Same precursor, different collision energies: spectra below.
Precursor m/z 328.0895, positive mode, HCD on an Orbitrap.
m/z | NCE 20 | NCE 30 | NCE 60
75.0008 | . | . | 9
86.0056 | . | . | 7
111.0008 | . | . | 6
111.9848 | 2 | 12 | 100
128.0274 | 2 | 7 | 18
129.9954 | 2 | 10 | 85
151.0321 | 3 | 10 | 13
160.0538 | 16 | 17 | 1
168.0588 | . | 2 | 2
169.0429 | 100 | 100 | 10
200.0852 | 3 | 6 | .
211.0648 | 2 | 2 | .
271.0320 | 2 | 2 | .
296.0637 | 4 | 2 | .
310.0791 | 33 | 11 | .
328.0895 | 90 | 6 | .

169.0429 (C7H9N2OS+) dominates at low energy and 111.9848 (C4H2NOS+) at high energy.
{"adduct": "[M+H]+", "fragments": "310.0791 C12H16N5OS2+, 169.0429 C7H9N2OS+, 160.0538 C5H10N3OS+, 151.0321 C7H7N2S+, 128.0274 C4H6N3S+, 111.9848 C4H2NOS+", "formula": "C12H17N5O2S2", "smiles": "COCCc1nsc(NC(C)CNC(=O)c2ccsn2)n1"}
